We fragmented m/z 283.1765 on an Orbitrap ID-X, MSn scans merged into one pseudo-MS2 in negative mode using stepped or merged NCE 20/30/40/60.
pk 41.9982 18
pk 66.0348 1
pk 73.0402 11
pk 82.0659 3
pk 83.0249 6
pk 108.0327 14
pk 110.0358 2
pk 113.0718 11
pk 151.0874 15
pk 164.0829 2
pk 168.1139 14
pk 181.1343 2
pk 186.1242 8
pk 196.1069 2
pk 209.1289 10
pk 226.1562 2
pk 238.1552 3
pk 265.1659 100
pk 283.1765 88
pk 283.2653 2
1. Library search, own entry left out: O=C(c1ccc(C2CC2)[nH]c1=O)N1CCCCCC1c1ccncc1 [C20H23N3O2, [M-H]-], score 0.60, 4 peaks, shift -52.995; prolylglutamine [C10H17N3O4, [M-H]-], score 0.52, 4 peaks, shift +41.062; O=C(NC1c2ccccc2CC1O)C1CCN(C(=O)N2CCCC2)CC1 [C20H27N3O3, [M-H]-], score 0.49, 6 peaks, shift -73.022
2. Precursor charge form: [M-H]-
3. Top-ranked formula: C13H24N4O3
4. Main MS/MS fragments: 265.1659 C13H21N4O2-, 209.1289 C11H17N2O2-, 168.1139 C8H14N3O-, 151.0874 C8H11N2O-, 113.0718 C5H9N2O-, 108.0327 C5H4N2O-, 73.0402 C2H5N2O-, 41.9982 CNO-
5. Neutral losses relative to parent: H2O (water) to 265.1659
6. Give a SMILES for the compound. CC(C)CC(NC(=O)C1CCCN1)C(=O)NCC(N)=O
7. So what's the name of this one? Melanostatin
8. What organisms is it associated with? Streptomyces clavifer
